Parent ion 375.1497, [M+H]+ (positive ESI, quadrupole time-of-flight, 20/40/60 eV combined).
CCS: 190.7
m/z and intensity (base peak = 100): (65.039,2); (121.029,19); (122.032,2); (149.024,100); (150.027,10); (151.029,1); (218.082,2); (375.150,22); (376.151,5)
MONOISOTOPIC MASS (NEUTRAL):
374.1413
Which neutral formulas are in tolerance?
C16H27N2O4PS (-1.3 ppm), C17H27ClN2O3S (-1.8 ppm), C12H21F3N4O6 (+3.0 ppm), C18H22N4O3S (+3.1 ppm); 103 CHNOPSFCl formulas within 10 ppm
Give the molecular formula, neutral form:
C18H22N4O3S
What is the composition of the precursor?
C18H23N4O3S+
Which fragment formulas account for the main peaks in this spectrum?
149.024 C8H5O3+, 121.029 C7H5O2+
Which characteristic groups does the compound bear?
amide; benzene ring; piperazine
Compound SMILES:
CC(C)Cc1nsc(N2CCN(C(=O)c3ccc4c(c3)OCO4)CC2)n1
